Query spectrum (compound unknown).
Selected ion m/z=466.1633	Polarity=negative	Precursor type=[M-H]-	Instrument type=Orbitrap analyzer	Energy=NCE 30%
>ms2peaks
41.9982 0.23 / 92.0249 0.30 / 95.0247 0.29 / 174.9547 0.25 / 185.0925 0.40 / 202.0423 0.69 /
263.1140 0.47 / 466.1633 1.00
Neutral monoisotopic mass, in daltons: 467.1724
Give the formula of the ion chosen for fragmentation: C24H25ClN5O3-
Which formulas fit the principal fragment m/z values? 263.1140 C12H15N4O3-, 202.0423 C12H9ClN-, 185.0925 C8H13N2O3-, 92.0249 C4H2N3-, 41.9982 CNO-
How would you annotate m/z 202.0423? C12H9ClN-
Precursor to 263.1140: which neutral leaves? C12H10ClN
Are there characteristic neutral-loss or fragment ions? 41.9982 = cyanate
Molecular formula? C24H26ClN5O3
Determine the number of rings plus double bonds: 14
Identify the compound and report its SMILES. O=C(CCCCCCNC(=O)c1cnc(N(c2ccccc2)c2ccccc2Cl)nc1)NO
Proposed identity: Citarinostat
